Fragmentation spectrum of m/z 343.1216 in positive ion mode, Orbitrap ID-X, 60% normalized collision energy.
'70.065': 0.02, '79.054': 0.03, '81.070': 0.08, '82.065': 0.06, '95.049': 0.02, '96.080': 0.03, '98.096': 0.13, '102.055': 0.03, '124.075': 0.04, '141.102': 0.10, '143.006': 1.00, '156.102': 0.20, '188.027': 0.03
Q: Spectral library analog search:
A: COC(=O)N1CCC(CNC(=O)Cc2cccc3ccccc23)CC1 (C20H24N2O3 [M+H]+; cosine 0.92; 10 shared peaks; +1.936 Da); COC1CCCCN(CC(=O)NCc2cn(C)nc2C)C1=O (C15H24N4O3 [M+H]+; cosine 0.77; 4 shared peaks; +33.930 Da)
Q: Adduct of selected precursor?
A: [M+H]+
Q: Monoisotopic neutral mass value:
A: 342.1146
Q: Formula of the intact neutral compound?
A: C16H20ClFN2O3
Q: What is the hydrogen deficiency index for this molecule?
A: 7
Q: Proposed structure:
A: COC(=O)N1CCC(CNC(=O)Cc2c(F)cccc2Cl)CC1
